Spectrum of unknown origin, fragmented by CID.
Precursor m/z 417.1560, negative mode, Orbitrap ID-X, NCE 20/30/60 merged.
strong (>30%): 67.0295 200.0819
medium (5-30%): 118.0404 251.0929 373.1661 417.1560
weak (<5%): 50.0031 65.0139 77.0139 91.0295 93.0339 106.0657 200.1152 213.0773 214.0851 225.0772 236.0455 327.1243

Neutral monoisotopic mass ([M-H]-): 417.1560 + 1.0073 = 418.1633 Da
Candidates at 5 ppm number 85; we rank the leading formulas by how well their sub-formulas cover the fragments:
C18H23ClN8O2 +0.1 ppm, 100%
C15H26N6O6S -0.4 ppm, 100%
C23H22N4O4 -2.0 ppm, 99%
Rather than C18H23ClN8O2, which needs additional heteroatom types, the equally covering C23H22N4O4 is selected (-2.0 ppm, RDBE 15).
Given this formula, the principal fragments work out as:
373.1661 C22H21N4O2-, loss of carbon dioxide (CO2)
251.0929 C14H11N4O-, loss of C9H10O3
200.0819 C11H10N3O-, loss of C12H11NO3
118.0404 C6H4N3-, loss of C17H17NO4
67.0295 C3H3N2-, loss of C20H18N2O4
Product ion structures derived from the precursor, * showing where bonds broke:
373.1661 *C1=CC(c2ccccc2OCC)n2ncc(C(=O)Nc3cccc(C)c3)c2N1
251.0929 *C1=CC(*)n2ncc(C(=O)Nc3cccc(C)c3)c2N1
200.0819 *c1c(C(=O)Nc2cccc(C)c2)cnn1*
With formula C23H22N4O4, the structure that explains the spectrum is CCOc1ccccc1C1C=C(C(=O)O)Nc2c(C(=O)Nc3cccc(C)c3)cnn21.
